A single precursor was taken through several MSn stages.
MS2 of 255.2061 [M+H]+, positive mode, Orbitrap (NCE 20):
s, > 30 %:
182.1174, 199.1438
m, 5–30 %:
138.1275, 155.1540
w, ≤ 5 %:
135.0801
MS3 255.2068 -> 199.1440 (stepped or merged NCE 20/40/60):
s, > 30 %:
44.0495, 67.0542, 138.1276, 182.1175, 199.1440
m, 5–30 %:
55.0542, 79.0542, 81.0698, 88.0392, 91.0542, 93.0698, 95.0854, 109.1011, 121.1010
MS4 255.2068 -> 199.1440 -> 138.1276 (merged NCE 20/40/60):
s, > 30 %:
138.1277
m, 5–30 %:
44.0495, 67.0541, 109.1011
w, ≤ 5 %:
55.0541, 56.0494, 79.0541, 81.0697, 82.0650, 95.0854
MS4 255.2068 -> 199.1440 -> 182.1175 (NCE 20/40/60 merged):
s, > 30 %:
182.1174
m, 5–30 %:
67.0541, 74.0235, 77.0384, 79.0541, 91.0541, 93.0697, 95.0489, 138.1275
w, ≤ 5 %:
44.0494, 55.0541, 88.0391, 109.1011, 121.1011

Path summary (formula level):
C14H27N2O2+ -(C4H8)-> C10H19N2O2+ -(CH3NO2)-> C9H16N+
C14H27N2O2+ -(C4H8)-> C10H19N2O2+ -(H3N)-> C10H16NO2+
{"formula": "C14H26N2O2", "smiles": "CC(C)(C)OC(=O)N1CCC2(CCC(N)C2)CC1"}
